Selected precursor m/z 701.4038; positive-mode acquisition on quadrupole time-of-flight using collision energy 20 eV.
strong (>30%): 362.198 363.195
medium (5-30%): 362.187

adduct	[2M+Na]+
formula	C19H25N5O
rdbe	10
